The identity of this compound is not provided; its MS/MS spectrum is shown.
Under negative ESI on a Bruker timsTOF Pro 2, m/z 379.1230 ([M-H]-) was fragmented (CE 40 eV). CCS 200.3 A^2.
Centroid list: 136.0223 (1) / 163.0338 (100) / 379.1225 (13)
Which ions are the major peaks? 163.0338 C8H7N2S-
The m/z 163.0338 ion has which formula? C8H7N2S-
Which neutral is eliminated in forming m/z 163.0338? C12H12N2O2
Which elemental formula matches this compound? C20H20N4O2S
Structure, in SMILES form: Cc1cccc2sc(NC(=O)C3CCN(C(=O)c4ccccn4)CC3)nc12
Assigned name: N-(4-methyl-1,3-benzothiazol-2-yl)-1-(pyridine-2-carbonyl)piperidine-4-carboxamide
